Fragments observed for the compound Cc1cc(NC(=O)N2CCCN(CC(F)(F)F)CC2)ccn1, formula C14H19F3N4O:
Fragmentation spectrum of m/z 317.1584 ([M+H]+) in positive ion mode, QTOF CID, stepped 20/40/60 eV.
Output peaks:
135.0565; I=100 (C7H7N2O+) | 140.0694; I=2 (C5H9F3N+) | 183.1113; I=29 (C7H14F3N2+)
CCS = 169.2
